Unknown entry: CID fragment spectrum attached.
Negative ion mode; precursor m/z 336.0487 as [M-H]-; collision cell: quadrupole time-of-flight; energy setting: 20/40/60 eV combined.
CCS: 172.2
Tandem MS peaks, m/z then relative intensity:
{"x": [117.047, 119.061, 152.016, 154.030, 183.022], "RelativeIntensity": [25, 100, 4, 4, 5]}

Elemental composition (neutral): C14H15N3O3S2. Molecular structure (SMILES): CC(=O)NCc1ccc(S(=O)(=O)N2CCc3cnccc32)s1.
